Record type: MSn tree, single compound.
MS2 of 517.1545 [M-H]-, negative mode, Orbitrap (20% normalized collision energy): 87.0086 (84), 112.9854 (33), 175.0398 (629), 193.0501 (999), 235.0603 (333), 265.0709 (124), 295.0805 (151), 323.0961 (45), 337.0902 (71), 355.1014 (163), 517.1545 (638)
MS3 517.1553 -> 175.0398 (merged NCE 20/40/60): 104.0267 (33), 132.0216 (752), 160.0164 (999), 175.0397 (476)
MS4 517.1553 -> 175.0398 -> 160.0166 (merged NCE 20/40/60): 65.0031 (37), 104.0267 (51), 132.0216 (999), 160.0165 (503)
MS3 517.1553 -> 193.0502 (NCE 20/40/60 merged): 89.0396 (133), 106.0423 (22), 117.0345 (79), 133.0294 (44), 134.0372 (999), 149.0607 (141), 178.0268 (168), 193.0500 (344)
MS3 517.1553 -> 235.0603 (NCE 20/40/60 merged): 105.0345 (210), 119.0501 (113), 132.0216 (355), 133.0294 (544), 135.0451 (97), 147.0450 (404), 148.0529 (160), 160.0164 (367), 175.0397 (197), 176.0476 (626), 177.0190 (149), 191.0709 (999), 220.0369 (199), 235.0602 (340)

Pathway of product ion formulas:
C22H29O14- -(C12H22O11)-> C10H7O3- -(CH3)-> C9H4O3-
C22H29O14- -(C12H20O10)-> C10H9O4-
C22H29O14- -(C10H18O9)-> C12H11O5-
{"formula": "C22H30O14", "class": "Cinnamic acids and derivatives / Hydroxycinnamic acids and derivatives", "np_class": "Shikimates and Phenylpropanoids / Phenylpropanoids (C6-C3) / Cinnamic acids and derivatives", "smiles": "COc1cc(C=CC(=O)OCC2OC(OC3(CO)OC(CO)C(O)C3O)C(O)C(O)C2O)ccc1O", "name": "Arillatose B", "reported_from": "Beta vulgaris"}
